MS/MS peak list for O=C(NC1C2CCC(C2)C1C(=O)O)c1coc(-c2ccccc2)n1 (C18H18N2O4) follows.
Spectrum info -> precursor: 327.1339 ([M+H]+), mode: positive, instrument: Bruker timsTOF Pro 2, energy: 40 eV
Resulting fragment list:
ABUNDANT (above 30% of base peak): 93.034	121.066
LESS ABUNDANT (5-30%): 93.070	116.050	172.040
LOW ABUNDANCE (below 5%): 65.039	77.039	91.055
